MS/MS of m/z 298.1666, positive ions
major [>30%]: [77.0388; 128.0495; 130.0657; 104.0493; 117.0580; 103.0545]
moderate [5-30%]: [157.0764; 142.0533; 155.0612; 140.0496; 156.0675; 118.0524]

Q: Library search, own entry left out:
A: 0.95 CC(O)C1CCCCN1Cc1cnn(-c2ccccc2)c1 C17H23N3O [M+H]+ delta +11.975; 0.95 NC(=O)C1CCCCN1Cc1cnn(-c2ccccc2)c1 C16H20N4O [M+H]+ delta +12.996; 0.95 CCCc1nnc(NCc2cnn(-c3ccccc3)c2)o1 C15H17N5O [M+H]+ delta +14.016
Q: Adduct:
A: [M+H]+
Q: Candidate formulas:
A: C16H19N5O (+1.2 ppm), C10H21F2N5O3 (-6.5 ppm), C10H24ClN5O3 (+8.6 ppm); 18 CHNOPSFCl formulas within 10 ppm
Q: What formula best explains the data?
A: C16H19N5O
Q: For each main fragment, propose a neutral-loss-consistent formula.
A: 157.0764 C10H9N2+, 156.0675 C10H8N2+, 155.0612 C10H7N2+, 142.0533 C9H6N2+, 140.0496 C10H6N+, 128.0495 C9H6N+, 77.0388 C6H5+
Q: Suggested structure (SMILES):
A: C(Nc1nnc(CC(C)C)o1)c1cnn(-c2ccccc2)c1
Q: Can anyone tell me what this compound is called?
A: 5-(2-methylpropyl)-N-[(1-phenyl-1H-pyrazol-4-yl)methyl]-1,3,4-oxadiazol-2-amine
Q: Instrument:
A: Bruker timsTOF Pro 2
Q: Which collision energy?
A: 60 eV
Q: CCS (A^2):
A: 177.6
